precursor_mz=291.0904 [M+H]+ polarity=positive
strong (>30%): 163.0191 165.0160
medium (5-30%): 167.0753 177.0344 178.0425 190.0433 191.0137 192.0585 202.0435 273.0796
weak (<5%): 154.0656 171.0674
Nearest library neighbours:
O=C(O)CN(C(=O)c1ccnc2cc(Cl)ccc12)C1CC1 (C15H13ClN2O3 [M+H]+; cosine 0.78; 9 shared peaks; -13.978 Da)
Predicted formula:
C15H15ClN2O2
Substructures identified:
amide, alcohol, benzene ring, pyridine, aryl chloride
Predicted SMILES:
C(C)(O)C1(NC(=O)c2ccnc3cc(Cl)ccc23)CC1
MS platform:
Bruker timsTOF Pro 2
Collision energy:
40 eV
Collision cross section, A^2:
169.6
